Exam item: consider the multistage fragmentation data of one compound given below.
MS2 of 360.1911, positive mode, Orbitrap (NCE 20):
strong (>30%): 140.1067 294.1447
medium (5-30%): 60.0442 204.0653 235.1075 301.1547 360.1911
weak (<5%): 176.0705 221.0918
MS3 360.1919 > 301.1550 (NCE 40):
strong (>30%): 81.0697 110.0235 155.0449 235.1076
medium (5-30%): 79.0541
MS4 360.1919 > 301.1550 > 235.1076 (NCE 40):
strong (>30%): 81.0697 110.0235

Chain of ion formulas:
C19H26N3O4+ -(C2H5NO)-> C17H21N2O3+ -(C5H6)-> C12H15N2O3+
Question: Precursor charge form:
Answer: [M+H]+
Question: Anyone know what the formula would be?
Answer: C19H25N3O4
Question: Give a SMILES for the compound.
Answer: CC(=O)NC1CCC(NC(=O)CN2C(=O)C3C4C=CC(C4)C3C2=O)CC1
